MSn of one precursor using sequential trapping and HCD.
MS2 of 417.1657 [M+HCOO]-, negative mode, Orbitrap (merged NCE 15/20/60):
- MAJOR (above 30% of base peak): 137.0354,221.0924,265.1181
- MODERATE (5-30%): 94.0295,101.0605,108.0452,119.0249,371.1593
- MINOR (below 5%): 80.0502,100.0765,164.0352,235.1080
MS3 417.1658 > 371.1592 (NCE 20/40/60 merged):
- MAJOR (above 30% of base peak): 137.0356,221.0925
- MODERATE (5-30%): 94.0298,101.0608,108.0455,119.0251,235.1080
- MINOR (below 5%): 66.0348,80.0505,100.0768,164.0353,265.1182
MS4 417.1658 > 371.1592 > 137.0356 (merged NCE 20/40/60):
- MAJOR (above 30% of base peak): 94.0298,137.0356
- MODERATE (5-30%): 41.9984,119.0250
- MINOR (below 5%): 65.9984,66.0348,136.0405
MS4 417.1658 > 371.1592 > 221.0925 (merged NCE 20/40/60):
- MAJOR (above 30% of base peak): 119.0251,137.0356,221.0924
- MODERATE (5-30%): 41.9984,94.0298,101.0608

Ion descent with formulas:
C21H25N2O7- -(CH2O2)-> C20H23N2O5- -(C9H10O2)-> C11H13N2O3-
Q: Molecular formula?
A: C20H24N2O5
Q: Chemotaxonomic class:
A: Pyridinecarboxylic acids and derivatives
Q: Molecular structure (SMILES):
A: CC(C)CC(=O)NCCn1cc(C(=O)O)c(=O)cc1C(O)c1ccccc1
